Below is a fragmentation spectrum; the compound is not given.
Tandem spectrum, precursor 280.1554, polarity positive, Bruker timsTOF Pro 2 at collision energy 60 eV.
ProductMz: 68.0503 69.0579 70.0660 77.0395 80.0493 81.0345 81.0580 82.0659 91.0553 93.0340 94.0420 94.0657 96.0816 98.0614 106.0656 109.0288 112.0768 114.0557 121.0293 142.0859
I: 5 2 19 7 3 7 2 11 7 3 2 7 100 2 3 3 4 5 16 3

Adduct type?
[M+H]+
If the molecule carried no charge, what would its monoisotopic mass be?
279.1471
Any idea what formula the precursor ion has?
C15H22NO4+
Can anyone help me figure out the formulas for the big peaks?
121.0293 C7H5O2+; 96.0816 C6H10N+; 70.0660 C4H8N+
What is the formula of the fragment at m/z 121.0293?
C7H5O2+
Neutral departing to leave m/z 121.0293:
C8H17NO2
Substructure-indicative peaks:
77.0395 = phenyl; 70.0660 = pyrrolinium (proline/pyrrolidine immonium)
Composition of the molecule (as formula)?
C15H21NO4
Q: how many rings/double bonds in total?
6
Identify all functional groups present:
carboxylic acid; tertiary amine; benzene ring; pyrrolidine
Report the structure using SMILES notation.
c1(OCC)ccccc1OCCN1CCCC1C(=O)O
